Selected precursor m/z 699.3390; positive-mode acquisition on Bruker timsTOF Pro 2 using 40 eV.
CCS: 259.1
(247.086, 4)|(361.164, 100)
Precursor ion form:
[2M+Na]+
Theoretical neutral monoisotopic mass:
338.1743
Best-fit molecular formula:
C19H22N4O2
SMILES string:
Cc1cccc(C(=O)Nc2ccccc2CN2CCCC2C(N)=O)n1
